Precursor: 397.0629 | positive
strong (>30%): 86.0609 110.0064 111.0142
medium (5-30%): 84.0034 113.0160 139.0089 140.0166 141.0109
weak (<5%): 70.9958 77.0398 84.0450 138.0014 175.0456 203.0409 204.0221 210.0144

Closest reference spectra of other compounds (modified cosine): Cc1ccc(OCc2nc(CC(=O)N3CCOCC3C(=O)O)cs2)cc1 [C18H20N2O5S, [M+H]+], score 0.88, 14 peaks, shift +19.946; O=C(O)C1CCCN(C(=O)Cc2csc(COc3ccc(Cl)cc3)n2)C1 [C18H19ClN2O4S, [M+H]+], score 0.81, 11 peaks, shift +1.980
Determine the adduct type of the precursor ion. [M+H]+
Which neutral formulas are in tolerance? C17H17ClN2O5S (+2.4 ppm), C16H18ClN4O2PS (-5.1 ppm), C23H12ClF3O (+6.9 ppm), C9H16Cl2F2N6O5 (+7.3 ppm); 228 CHNOPSFCl formulas within 10 ppm
Candidate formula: C17H17ClN2O5S
2D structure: O=C(O)C1COCCN1C(=O)Cc1csc(COc2ccc(Cl)cc2)n1
Instrument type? Bruker timsTOF Pro 2
CE: 60 eV
Collision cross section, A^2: 190.8
